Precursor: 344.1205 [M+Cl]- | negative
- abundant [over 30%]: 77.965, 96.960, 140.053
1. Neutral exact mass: 309.1511
2. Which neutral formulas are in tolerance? C15H23N3O2S (0.0 ppm), C13H25FNO4P (+1.9 ppm), C10H18F3N7O (-4.5 ppm), C8H20FN9OS (+5.0 ppm); 13 CHNOPSFCl formulas within 5 ppm
3. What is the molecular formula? C15H23N3O2S
4. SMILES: O=C1CCCC(C(=O)NC(C)c2nc(C(C)(C)C)cs2)N1
5. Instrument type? Orbitrap ID-X
6. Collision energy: NCE 60%
